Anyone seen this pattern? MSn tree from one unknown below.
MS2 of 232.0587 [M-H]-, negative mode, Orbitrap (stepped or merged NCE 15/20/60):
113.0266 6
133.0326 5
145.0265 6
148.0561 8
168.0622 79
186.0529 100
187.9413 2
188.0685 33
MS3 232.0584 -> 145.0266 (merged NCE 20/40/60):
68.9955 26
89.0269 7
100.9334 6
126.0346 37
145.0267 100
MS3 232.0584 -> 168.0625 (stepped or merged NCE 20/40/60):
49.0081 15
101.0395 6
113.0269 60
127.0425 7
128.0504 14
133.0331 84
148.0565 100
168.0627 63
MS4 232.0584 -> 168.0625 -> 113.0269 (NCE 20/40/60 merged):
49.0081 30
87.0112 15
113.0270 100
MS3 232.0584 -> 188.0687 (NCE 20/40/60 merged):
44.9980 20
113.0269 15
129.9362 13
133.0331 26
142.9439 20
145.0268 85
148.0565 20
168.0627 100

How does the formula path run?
C10H9F3NO2- -(C3H5NO2)-> C7H4F3-
C10H9F3NO2- -(CHFO2)-> C9H8F2N- -(CH5F2)-> C8H3N-
C10H9F3NO2- -(CO2)-> C9H9F3N-
Formula	C10H10F3NO2
Smiles	C(F)(F)(F)c1ccc(C(NC)C(=O)O)cc1
